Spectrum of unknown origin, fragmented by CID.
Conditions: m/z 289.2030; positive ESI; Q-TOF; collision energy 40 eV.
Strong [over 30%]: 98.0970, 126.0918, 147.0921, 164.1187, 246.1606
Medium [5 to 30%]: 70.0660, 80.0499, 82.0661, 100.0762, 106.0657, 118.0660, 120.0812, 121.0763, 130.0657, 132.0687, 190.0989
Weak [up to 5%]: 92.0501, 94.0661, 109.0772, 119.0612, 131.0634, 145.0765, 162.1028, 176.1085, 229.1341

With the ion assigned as [M+H]+, the free molecule has mass 289.2030 - 1.0073 = 288.1957.
9 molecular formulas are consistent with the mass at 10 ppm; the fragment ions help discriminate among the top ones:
C13H25FN4O2 -1.5 ppm, 54%
C16H24N4O +2.5 ppm, 99%
C14H29N2O2P -3.3 ppm, 43%
C9H21FN10 +7.8 ppm, 65%
Second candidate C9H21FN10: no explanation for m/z 190.0989. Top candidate C16H24N4O: C10H12N3O+.
The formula C16H24N4O best accounts for the observed fragments, at +2.5 ppm and RDBE 7.
Product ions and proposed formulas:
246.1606 C14H20N3O+, loss of C2H5N
164.1187 C9H14N3+, loss of C7H11NO
147.0921 C9H11N2+, loss of C7H14N2O
126.0918 C7H12NO+, loss of C9H13N3
98.0970 C6H12N+, loss of C10H13N3O
This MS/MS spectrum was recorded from CC1NCCCC1C(=O)N1CCNCC1c1cccnc1, which has the formula C16H24N4O.
